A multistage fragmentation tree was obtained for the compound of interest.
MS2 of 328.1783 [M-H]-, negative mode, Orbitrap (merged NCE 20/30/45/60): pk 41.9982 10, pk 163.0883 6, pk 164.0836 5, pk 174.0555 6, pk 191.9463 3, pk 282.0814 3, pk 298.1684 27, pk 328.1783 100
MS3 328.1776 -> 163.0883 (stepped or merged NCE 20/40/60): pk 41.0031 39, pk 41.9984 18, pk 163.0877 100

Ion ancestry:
C17H22N5O2- -(C8H11N3O)-> C9H11N2O-
formula	C17H23N5O2
smiles	Cc1c(C2OCCC2NC(=O)c2ccnc(N(C)C)c2)cnn1C
